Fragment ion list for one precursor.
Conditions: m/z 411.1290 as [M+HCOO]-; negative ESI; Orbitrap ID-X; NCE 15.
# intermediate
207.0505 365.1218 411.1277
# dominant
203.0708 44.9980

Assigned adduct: [M+HCOO]-. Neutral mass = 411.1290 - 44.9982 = 366.1308 Da.
My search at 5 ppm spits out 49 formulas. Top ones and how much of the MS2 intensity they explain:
C10H17F3N10S -0.7 ppm, 100%
C17H17F3N4O2 +1.2 ppm, 100%
C18H22O8 -1.8 ppm, 100%
C15H14N10O2 +1.9 ppm, 100%
Rather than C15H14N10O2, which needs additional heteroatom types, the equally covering C18H22O8 is selected (-1.8 ppm, RDBE 8).
Assigned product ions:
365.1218 C18H21O8-, loss of formic acid from the adduct (CH2O2)
207.0505 C7H11O7-, loss of C12H12O3
203.0708 C12H11O3-, loss of C7H12O7
44.9980 CHO2-, loss of C18H22O8
These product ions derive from C=C(C)C1Cc2cc(C(=O)OC3OC(CO)C(O)C(O)C3O)ccc2O1, molecular formula C18H22O8.
